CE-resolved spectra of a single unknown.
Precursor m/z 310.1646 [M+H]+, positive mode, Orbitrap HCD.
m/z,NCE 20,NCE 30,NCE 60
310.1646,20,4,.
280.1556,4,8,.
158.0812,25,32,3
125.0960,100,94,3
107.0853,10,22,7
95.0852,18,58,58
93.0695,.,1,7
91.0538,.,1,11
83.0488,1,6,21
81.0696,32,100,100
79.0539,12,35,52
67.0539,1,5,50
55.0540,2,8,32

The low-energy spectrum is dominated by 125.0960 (C8H13O+), the high-energy spectrum by 81.0696 (C6H9+).
Fragment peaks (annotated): 158.0812 C7H12NO3+; 125.0960 C8H13O+; 107.0853 C8H11+; 95.0852 C7H11+; 91.0538 C7H7+; 83.0488 C5H7O+; 81.0696 C6H9+; 79.0539 C6H7+. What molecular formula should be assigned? C16H23NO5. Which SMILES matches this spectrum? O=C(O)C12COCC1CN(C(=O)C1(C3CC3)CCOCC1)C2.
